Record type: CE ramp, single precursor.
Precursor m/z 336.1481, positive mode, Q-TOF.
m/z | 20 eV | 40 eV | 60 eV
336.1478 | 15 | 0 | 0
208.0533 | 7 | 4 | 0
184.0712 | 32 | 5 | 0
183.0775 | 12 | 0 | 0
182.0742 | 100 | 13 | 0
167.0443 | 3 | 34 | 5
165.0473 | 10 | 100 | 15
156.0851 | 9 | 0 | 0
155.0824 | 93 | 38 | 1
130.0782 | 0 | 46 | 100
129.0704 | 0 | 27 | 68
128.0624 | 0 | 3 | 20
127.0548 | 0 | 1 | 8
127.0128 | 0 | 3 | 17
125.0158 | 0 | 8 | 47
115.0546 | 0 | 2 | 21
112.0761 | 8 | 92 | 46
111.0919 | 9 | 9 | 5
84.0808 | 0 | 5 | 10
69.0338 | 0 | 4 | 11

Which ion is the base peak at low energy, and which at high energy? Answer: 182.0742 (C10H13ClN+) and 130.0782 (C10H10+), respectively.
Precursor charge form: [M+H]+. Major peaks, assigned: 182.0742 C10H13ClN+; 165.0473 C10H10Cl+; 155.0824 C7H11N2O2+; 130.0782 C10H10+; 129.0704 C10H9+; 128.0624 C10H8+; 125.0158 C7H6Cl+; 115.0546 C9H7+. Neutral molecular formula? C17H22ClN3O2. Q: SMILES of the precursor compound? C(=O)(NCCN1CCCC1=O)N1CCCC1c1cccc(Cl)c1.
